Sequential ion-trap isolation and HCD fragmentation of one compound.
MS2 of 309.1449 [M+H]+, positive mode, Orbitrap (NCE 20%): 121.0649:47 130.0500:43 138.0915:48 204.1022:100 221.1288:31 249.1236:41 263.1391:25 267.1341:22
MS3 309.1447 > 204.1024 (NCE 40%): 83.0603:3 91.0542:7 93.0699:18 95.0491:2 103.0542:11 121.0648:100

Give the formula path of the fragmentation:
C15H21N2O5+ -(C3H7NO3)-> C12H14NO2+
Q: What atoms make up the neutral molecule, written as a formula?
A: C15H20N2O5
Q: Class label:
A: Phenols / 1-hydroxy-2-unsubstituted benzenoids
Q: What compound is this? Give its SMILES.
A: CC(=O)NC(CCC(=O)O)C(=O)NCCc1ccc(O)cc1
